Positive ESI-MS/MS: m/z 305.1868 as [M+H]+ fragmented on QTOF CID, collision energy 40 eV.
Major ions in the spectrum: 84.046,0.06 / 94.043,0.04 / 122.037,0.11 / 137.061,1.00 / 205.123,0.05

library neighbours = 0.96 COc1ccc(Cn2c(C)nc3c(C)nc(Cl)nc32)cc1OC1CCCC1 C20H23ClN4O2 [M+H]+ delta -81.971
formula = C17H24N2O3
precursor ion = C17H25N2O3+
fragments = 205.123 C13H17O2+, 137.061 C8H9O2+, 122.037 C7H6O2+, 94.043 C6H6O+, 84.046 C4H6NO+
smiles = C1CCCC1Oc1cc(CNC(=O)N2CCC2)ccc1OC
